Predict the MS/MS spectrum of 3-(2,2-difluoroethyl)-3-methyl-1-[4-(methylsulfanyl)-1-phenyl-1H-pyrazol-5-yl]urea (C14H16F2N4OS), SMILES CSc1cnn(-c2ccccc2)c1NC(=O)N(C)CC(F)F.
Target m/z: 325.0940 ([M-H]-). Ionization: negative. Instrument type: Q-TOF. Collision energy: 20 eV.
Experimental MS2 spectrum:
Ion m/z	305.088	238.087	325.094	270.058	285.082	290.065	74.041
relative abundance	100	18	9	7	6	4	4
label	C14H14FN4OS-	C13H10N4O-	C14H15F2N4OS-	C13H10N4OS-	C14H13N4OS-	C13H11FN4OS-	C3H5FN-
Ion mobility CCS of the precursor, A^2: 169.9
